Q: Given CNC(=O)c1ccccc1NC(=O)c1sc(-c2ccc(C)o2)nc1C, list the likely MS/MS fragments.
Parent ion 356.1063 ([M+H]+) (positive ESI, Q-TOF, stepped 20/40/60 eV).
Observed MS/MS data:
**DOMINANT** 325.065 [C17H13N2O3S+]; 206.028 [C10H8NO2S+]
**INTERMEDIATE** 146.025 [C8H4NO2+]; 283.055 [C15H11N2O2S+]; 356.107 [C18H18N3O3S+]; 178.033 [C9H8NOS+]; 90.034 [C6H4N+]; 137.008
CCS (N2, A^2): 186.9
